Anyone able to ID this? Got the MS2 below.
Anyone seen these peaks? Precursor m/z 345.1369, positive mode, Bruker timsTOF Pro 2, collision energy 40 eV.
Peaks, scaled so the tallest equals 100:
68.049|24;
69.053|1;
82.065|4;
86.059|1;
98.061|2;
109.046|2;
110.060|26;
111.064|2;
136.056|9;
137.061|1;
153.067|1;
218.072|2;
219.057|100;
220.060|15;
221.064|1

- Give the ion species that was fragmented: [M+H]+
- Determine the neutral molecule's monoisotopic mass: 344.1285
- Precursor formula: C17H18FN4O3+
- Main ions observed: 219.057 C11H8FN2O2+; 110.060 C6H8NO+; 82.065 C5H8N+; 68.049 C4H6N+
- Ion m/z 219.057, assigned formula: C11H8FN2O2+
- Name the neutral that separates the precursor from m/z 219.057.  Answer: C6H10N2O
- Empirical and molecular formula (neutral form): C17H17FN4O3
- Unsaturation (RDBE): 11
- Functional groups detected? amide; phenol; benzene ring; pyrazole; aryl fluoride
- Molecular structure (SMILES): Cc1cc(F)ccc1-n1cc(O)c(C(=O)NCc2c(C)noc2C)n1
